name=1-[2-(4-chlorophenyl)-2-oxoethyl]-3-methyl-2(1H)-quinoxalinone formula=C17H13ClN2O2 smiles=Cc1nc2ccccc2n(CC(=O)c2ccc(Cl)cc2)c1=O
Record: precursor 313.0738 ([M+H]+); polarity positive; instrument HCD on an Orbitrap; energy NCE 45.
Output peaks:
dominant [30-100%]: 131.060	146.084	138.994	174.079	313.074	145.076	285.079	125.015	132.068. intermediate [5-30%]: 160.063	271.063	243.068	218.084	242.060	134.060	173.071. minor [0-5%]: 253.053	295.063	161.071	133.076.
